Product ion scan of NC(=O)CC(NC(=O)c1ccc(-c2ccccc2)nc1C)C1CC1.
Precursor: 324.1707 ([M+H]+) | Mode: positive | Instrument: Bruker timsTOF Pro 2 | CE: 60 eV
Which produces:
168.081	100	C12H10N+
141.071	59
167.074	53	C12H9N+
196.077	21	C13H10NO+
115.055	17
153.058	7	C11H7N+
151.055	5	C12H7+
128.062	5
166.066	3	C12H8N+
104.051	3	C7H6N+
170.095	3
213.103	3	C13H13N2O+
CCS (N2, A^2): 183.0
